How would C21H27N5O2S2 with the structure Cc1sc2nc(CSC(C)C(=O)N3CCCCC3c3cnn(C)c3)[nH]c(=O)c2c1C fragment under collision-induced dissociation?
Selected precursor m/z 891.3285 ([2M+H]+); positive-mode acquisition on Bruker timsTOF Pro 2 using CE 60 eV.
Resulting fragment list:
149.1052 11
149.1090 13
166.1331 8 C9H16N3+
170.0606 6
193.0438 5 C9H9N2OS+
253.0466 42 C11H13N2OS2+
446.1681 100 C21H28N5O2S2+
